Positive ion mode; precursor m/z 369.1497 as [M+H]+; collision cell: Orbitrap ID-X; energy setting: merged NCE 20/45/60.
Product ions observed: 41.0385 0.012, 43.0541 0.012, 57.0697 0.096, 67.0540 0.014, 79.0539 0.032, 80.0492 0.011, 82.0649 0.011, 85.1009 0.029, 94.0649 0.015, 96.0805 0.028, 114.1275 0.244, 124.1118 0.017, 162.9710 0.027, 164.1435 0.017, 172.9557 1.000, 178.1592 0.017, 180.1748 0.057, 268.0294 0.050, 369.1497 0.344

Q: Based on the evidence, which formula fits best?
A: C19H26Cl2N2O
Q: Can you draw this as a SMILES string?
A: CC(C)(C)CCN1CC2C(CNC(=O)c3cc(Cl)cc(Cl)c3)C2C1
